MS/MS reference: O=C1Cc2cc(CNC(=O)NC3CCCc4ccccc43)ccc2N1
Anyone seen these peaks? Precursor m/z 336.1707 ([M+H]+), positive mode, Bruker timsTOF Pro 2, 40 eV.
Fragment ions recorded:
major (> 30 %) | 131.087, 146.061
moderate (5–30 %) | 91.055, 118.066, 134.061
minor (≤ 5 %) | 116.063, 129.071
CCS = 182.9
